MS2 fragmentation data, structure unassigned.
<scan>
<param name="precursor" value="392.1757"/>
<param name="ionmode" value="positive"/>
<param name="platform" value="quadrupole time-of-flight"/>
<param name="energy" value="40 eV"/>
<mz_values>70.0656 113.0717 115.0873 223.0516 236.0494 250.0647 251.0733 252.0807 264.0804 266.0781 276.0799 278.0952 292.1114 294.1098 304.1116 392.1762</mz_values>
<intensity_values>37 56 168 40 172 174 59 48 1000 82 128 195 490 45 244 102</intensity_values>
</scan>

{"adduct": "[M+H]+", "formula": "C18H25N5O3S", "smiles": "CCOC(=O)c1sc2nc(C)nc(N3CCCN(CC(N)=O)CC3)c2c1C"}
